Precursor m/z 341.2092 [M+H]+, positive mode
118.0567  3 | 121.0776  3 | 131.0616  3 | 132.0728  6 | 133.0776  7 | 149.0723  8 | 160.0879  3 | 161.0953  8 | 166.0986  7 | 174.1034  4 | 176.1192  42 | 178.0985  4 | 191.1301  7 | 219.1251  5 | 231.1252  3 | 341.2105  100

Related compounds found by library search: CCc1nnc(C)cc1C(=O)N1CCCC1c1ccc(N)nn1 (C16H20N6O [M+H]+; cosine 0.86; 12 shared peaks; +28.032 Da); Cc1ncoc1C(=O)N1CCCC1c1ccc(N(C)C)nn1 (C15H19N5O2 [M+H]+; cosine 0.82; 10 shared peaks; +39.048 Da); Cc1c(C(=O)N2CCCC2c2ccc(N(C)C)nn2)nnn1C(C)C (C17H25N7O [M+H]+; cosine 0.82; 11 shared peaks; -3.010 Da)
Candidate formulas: C18H24N6O (+2.2 ppm), C16H29N4O2P (-2.6 ppm), C23H26F2 (+4.9 ppm), C12H29ClN6O3 (+8.7 ppm); 33 CHNOPSFCl formulas within 10 ppm
Predicted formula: C18H24N6O
Number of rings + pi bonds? 10
Q: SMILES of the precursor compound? CCc1nnc(C)cc1C(=O)N1CCCC1c1ccc(N(C)C)nn1
Compound: 6-[1-(3-ethyl-6-methylpyridazine-4-carbonyl)pyrrolidin-2-yl]-N,N-dimethylpyridazin-3-amine
Instrument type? Bruker timsTOF Pro 2
Which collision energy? 20/40/60 eV combined
Collision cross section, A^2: 179.8
